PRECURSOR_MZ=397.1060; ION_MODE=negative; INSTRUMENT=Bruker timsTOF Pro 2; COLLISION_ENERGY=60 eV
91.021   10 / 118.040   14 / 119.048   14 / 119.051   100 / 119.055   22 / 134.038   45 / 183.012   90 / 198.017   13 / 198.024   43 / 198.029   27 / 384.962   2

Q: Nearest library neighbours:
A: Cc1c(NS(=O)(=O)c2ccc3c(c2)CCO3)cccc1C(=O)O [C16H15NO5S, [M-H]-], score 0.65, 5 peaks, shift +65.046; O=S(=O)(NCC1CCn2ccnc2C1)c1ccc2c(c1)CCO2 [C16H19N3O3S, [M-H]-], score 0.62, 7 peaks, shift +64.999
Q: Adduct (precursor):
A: [M+HCOO]-
Q: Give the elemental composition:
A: C16H20N2O5S
Q: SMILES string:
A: NC(=O)C12CCOCC1CN(S(=O)(=O)c1cccc3c1OCC3)C2
Q: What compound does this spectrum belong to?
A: (3aR,7aR)-2-(2,3-dihydro-1-benzofuran-7-sulfonyl)-octahydropyrano[3,4-c]pyrrole-7a-carboxamide
